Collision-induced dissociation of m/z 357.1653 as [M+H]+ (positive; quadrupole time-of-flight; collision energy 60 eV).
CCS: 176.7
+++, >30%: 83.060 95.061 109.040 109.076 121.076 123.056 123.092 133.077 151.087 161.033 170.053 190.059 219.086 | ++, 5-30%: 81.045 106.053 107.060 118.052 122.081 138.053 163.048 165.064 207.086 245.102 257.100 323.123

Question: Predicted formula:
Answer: C15H19F3N6O
Question: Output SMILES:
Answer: CN(C)c1cc(C(F)(F)F)nc(NC2CCOC2c2nccn2C)n1
